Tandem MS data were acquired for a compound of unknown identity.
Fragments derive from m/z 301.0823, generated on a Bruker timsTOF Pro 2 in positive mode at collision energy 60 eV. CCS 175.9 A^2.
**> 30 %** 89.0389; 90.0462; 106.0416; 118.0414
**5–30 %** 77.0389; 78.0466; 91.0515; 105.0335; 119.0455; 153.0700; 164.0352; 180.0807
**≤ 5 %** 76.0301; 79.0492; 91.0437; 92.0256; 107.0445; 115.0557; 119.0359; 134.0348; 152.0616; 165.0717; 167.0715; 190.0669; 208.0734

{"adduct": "[M+H]+", "neutral_mass": "300.0746", "formula": "C15H12N2O5", "smiles": "Cc1cc(C(=O)Nc2cccc(C(=O)O)c2)ccc1[N+](=O)[O-]"}
